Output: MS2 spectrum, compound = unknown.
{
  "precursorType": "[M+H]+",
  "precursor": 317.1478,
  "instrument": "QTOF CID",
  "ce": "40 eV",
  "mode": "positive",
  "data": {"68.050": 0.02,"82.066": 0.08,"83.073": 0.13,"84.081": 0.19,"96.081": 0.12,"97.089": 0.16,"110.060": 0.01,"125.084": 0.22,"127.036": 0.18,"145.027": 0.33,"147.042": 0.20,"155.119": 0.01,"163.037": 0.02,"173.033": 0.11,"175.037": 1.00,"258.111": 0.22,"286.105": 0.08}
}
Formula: C15H19F3N2O2
Smiles: CNC1CCCN(C(=O)COc2ccc(C(F)(F)F)cc2)C1
